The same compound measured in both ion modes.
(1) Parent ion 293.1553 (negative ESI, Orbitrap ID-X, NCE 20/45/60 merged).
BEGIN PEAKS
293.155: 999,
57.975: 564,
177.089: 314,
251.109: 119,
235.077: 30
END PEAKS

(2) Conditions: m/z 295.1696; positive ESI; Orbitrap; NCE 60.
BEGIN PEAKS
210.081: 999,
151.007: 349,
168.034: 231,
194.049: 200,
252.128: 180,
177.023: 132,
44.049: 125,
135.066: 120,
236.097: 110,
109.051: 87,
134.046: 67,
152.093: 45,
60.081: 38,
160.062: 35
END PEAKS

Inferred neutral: 294.1626 from 293.1553 as [M-H]-; 294.1623 from 295.1696 as [M+H]+
What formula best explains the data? C13H22N6S
Key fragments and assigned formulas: from the [M+H]+ precursor, 252.128 C11H18N5S+, 210.081 C8H12N5S+, 194.049 C7H8N5S+, 177.023 C7H5N4S+, 44.049 C2H6N+
Structural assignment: CCCNc1nc(SCCC)nc2c1cnn2CCN
